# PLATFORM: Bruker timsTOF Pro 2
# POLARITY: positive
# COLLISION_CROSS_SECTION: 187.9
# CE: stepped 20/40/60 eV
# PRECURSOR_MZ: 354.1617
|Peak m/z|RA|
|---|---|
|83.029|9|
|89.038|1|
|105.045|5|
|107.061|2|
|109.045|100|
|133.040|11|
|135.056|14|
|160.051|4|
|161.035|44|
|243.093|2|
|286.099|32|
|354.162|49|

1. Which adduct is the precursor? [M+H]+
2. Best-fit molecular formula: C20H20FN3O2
3. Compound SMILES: O=C(c1ccc2[nH]c(=O)[nH]c2c1)N(Cc1cccc(F)c1)C1CCCC1
4. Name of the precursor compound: N-cyclopentyl-N-[(3-fluorophenyl)methyl]-2-oxo-2,3-dihydro-1H-1,3-benzodiazole-5-carboxamide
